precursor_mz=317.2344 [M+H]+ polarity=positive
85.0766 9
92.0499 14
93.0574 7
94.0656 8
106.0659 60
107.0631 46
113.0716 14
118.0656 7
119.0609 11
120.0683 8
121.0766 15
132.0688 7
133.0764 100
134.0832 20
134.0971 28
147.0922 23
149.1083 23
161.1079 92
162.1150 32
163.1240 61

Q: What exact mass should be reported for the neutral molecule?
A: 316.2263
Q: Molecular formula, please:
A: C18H28N4O
Q: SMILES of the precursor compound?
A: CC(C)CC1C(=O)NCCN1Cc1ccc(N2CCCC2)nc1
Q: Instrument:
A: Bruker timsTOF Pro 2
Q: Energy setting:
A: 60 eV
Q: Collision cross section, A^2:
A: 184.0
